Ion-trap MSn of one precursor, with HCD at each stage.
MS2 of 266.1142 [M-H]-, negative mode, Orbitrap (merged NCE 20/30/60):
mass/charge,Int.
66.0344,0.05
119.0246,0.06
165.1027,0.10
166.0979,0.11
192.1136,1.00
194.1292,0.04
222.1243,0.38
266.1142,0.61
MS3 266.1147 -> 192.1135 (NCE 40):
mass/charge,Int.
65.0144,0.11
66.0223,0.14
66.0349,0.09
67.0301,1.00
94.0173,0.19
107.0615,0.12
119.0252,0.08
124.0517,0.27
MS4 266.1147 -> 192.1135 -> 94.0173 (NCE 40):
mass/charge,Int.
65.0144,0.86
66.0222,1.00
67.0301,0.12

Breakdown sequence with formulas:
C12H16N3O4- -(C2H2O3)-> C10H14N3O- -(C6H12N)-> C4H2N2O-
Formula: C12H17N3O4
Smiles: CCCN(CC(=O)O)C(=O)c1cnc2n1CCOC2
